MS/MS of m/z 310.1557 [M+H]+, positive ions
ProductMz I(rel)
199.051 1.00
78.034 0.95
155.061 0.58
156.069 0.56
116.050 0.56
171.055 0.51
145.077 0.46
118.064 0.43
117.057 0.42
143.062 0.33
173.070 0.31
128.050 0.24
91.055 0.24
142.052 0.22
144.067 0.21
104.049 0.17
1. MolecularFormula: C18H19N3O2
2. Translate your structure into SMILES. O=C(c1cccnc1Oc1cccnc1)N1CC2CCCC2C1
3. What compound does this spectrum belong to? 3-{octahydrocyclopenta[c]pyrrole-2-carbonyl}-2-(pyridin-3-yloxy)pyridine
4. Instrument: Bruker timsTOF Pro 2
5. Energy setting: 60 eV
6. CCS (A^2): 177.2
